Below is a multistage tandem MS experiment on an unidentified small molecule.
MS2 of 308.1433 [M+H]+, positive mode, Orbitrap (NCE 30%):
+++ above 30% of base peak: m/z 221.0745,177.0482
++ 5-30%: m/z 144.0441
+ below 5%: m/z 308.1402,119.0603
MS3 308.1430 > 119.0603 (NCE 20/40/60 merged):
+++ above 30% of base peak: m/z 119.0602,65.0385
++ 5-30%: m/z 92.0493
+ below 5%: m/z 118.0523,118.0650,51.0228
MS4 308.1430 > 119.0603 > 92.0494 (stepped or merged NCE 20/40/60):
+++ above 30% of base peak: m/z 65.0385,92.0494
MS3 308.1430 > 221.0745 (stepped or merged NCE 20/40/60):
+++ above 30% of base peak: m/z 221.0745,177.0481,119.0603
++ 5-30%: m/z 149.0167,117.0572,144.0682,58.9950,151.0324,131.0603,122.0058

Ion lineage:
C15H22N3O2S+ -(C8H15NO2S)-> C7H7N2+ -(CHN)-> C6H6N+
C15H22N3O2S+ -(C4H9NO)-> C11H13N2OS+
Q: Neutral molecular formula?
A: C15H21N3O2S
Q: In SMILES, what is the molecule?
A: CCCC(=O)NC(=S)Nc1ccccc1N1CCOCC1
Q: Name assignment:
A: N-butyryl-N'-(2-morpholin-4-ylphenyl)thiourea
